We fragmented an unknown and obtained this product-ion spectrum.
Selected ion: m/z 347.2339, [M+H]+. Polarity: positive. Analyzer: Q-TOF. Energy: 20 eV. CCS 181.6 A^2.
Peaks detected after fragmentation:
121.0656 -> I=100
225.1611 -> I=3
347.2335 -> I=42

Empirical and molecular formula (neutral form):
C20H30N2O3
What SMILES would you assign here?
COc1ccc(CN2CCCN(C(=O)CC3CCCCO3)CC2)cc1
Give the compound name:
1-{4-[(4-methoxyphenyl)methyl]-1,4-diazepan-1-yl}-2-(oxan-2-yl)ethan-1-one
